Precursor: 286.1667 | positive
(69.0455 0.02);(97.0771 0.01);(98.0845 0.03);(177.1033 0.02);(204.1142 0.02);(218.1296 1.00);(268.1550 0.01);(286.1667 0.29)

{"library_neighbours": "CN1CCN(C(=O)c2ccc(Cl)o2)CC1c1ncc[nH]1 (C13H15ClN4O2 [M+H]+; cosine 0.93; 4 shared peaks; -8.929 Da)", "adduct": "[M+H]+", "formula": "C15H19N5O", "smiles": "Cc1cccnc1C(=O)N1CCN(C)C(c2ncc[nH]2)C1", "instrument": "Bruker timsTOF Pro 2", "collision_energy": "20 eV", "ccs": "161.9"}
